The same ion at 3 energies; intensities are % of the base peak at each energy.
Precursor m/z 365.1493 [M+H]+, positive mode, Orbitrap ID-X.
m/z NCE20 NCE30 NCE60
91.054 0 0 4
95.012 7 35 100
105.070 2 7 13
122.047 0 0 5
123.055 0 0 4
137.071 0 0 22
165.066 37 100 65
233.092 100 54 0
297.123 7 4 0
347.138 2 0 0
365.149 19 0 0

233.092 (C12H13N2O3+) rules the low-energy spectrum, and 95.012 (C5H3O2+) rules the high-energy one.
Q: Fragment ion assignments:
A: 233.092 C12H13N2O3+, 165.066 C8H9N2O2+, 137.071 C7H9N2O+, 105.070 C8H9+, 95.012 C5H3O2+
Q: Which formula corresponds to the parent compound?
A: C21H20N2O4
Q: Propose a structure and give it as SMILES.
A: COc1ccc(NC(=O)CCc2ccccc2)cc1NC(=O)c1ccco1
